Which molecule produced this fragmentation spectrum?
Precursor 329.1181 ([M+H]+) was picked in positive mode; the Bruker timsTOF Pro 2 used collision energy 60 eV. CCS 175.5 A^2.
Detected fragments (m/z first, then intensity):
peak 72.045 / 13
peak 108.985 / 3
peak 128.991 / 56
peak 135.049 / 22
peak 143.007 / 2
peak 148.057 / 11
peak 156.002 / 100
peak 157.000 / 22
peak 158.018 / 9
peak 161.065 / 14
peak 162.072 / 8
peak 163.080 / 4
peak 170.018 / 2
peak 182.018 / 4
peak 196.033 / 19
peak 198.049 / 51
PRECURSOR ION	C14H19ClFN4O2+
FORMULA	C14H18ClFN4O2
SMILES	NC(=O)CCNC(=O)NC1CCN(c2ccc(F)c(Cl)c2)C1
